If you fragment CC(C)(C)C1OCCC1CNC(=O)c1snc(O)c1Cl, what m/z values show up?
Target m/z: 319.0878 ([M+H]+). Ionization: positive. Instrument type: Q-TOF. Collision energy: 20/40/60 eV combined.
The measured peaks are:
161.9419   100
123.1175   27
178.9685   20
190.9682   17
81.0709   14
90.9411   12
97.1019   11
118.9359   9
Collision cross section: 169.8
